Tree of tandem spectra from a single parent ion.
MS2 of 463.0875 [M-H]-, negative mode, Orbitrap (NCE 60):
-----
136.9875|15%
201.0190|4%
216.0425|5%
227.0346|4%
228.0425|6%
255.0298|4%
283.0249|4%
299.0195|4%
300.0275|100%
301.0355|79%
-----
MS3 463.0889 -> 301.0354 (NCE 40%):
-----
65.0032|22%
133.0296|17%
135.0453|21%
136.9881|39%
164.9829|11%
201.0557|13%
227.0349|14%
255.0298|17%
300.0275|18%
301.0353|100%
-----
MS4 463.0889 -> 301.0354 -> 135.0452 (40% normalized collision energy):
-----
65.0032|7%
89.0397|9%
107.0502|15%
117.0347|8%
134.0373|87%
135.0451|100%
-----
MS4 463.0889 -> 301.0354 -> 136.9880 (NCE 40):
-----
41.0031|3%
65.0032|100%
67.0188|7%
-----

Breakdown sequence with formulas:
C21H19O12- -(C6H10O5)-> C15H9O7- -(C7H2O5)-> C8H7O2-
Q: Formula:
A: C21H20O12
Q: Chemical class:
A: Flavonoids
Q: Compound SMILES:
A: O=c1cc(-c2ccc(O)c(O)c2)oc2cc(OC3OC(CO)C(O)C(O)C3O)c(O)c(O)c12
Q: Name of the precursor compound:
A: 6-Hydroxyluteolin 7-glucoside
Q: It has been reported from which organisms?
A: Globularia alypum, Salvia rosmarinus, among others
